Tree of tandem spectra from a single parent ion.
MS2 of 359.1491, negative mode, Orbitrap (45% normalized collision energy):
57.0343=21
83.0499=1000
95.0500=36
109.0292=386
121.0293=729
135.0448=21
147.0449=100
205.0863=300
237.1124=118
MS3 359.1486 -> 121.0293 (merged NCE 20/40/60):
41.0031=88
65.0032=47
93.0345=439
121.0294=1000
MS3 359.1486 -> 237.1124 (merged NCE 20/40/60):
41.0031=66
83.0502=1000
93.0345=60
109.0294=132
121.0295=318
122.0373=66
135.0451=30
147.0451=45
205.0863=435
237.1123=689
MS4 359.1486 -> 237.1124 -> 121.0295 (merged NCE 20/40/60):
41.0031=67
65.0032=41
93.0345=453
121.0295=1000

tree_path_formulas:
C20H23O6- -(C13H18O4)-> C7H5O2-
C20H23O6- -(C7H6O2)-> C13H17O4- -(C6H12O2)-> C7H5O2-
Question: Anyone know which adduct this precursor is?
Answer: [M-H]-
Question: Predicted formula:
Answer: C20H24O6
Question: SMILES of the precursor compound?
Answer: COC(CCC(=O)CCc1ccc(O)c(O)c1)Cc1ccc(O)c(O)c1
